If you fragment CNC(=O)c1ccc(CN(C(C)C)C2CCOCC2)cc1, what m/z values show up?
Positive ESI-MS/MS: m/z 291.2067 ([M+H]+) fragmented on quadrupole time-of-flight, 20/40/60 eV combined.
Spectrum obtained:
(77.0390,3) (C6H5+), (89.0392,2) (C7H5+), (90.0468,6) (C7H6+), (91.0547,7) (C7H7+), (107.0498,5) (C7H7O+), (118.0421,5) (C8H6O+), (119.0737,3) (C8H9N+), (120.0816,100) (C8H10N+), (142.1234,2) (C8H16NO+), (148.0767,75) (C9H10NO+), (207.1502,27) (C12H19N2O+), (219.1500,3) (C13H19N2O+), (249.1609,3) (C14H21N2O2+), (291.2074,51) (C17H27N2O2+)
CCS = 175.8
